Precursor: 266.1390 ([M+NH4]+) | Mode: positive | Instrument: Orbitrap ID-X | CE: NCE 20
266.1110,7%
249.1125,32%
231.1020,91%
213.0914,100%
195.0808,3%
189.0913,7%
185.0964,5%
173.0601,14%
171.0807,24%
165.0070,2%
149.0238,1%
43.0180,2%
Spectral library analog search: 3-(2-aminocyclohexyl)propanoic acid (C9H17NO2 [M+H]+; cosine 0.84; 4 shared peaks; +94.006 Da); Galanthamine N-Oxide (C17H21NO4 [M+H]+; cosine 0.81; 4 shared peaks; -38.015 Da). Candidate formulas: C14H16O4 (+1.3 ppm), C12H18F2OS (+2.1 ppm), C9H17ClN4O2 (+4.7 ppm); 7 CHNOPSFCl formulas within 5 ppm. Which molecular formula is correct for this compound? C14H16O4. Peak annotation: 249.1125 C14H17O4+; 231.1020 C14H15O3+; 213.0914 C14H13O2+; 195.0808 C14H11O+; 189.0913 C12H13O2+; 185.0964 C13H13O+; 173.0601 C11H9O2+; 171.0807 C12H11O+. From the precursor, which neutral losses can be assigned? H3N (ammonia from the adduct) to 249.1125. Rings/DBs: 7. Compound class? 2-benzopyrans. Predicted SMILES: CC(=O)CCCC1Cc2cccc(O)c2C(=O)O1. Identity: 3-(4-Oxopentyl)-8-hydroxy-3,4-dihydro-1H-2-benzopyran-1-one. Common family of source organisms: Trichocomaceae.
